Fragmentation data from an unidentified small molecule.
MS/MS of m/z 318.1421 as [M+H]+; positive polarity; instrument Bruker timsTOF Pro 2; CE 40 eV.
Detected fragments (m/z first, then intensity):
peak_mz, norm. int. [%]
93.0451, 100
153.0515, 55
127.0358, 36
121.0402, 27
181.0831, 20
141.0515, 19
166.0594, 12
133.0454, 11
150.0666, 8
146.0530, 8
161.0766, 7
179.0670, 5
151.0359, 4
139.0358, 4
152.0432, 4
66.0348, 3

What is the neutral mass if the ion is [M+H]+? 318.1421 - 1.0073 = 317.1348 Da.
Mass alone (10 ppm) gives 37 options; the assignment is C17H17F2N3O, error +2.7 ppm, RDBE 10.
Here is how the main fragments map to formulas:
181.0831 C11H11F2+, loss of C6H7N3O
153.0515 C9H7F2+, loss of C8H11N3O
127.0358 C7H5F2+, loss of C10H13N3O
121.0402 C6H5N2O+, loss of C11H13F2N
93.0451 C5H5N2+, loss of C12H13F2NO
Assign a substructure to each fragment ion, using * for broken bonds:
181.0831 *CCC(c1ccc(F)c(F)c1)C(*)C
127.0358 *C(*)c1ccc(F)c(F)c1
121.0402 *C(=O)c1nccnc1C
93.0451 *c1nccnc1C
The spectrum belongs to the C17H17F2N3O compound Cc1nccnc1C(=O)N1CCC(c2ccc(F)c(F)c2)C1C.
